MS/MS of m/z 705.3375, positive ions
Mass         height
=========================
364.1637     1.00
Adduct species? [2M+Na]+
What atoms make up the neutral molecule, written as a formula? C19H23N3O3
Annotated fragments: 364.1637 C19H23N3NaO3+
Which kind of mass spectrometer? Bruker timsTOF Pro 2
Collision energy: 60 eV
CCS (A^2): 266.0
